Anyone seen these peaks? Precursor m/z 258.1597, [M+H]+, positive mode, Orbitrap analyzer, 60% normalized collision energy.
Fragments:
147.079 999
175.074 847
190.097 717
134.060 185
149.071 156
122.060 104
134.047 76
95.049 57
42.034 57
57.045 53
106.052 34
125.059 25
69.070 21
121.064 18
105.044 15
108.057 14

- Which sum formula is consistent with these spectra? C15H19N3O
- Can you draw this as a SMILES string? COc1ccc(-c2nc(C)nn2C2CCCC2)cc1
